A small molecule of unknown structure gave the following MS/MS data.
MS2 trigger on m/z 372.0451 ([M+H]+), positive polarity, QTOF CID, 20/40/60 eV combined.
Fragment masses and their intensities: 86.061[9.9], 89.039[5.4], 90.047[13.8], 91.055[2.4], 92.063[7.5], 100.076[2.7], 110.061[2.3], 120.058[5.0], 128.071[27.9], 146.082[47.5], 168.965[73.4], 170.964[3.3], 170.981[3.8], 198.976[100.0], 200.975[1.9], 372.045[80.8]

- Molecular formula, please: C15H18BrNO5
- Candidate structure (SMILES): COc1ccc(Br)cc1CC(=O)N1CCOC(CC(=O)O)C1
- What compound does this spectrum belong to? 2-{4-[2-(5-bromo-2-methoxyphenyl)acetyl]morpholin-2-yl}acetic acid
